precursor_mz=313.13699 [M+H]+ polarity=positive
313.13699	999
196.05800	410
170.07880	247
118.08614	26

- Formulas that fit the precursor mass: C12H19F3N2O4 (+0.1 ppm), C10H22ClFN6S (-0.7 ppm), C8H18F2N8OS (+1.5 ppm); 16 CHNOPSFCl formulas within 5 ppm
- Formula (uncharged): C12H19F3N2O4
- Major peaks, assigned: 196.05800 C7H9F3NO2+, 170.07880 C6H11F3NO+
- For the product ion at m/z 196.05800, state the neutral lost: C5H11NO2
- Connectivity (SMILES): O=C(NCC1COCCO1)N1CCC(O)(C(F)(F)F)CC1
- Instrument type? Orbitrap ID-X
- CE: NCE 20
